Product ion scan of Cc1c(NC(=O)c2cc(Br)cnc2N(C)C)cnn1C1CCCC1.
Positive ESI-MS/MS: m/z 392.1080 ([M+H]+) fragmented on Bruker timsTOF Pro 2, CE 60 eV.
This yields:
226.9820 100 C8H8BrN2O+
155.9447 94 C5H3BrN+
198.9870 73 C7H8BrN2+
119.0609 58 C7H7N2+
157.9605 36 C5H5BrN+
169.9605 35 C6H5BrN+
120.0682 24 C7H8N2+
171.9763 22
93.0580 16 C6H7N+
172.9723 14 C5H6BrN2+
79.0422 11 C5H5N+
196.9717 9 C7H6BrN2+
Collision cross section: 192.1
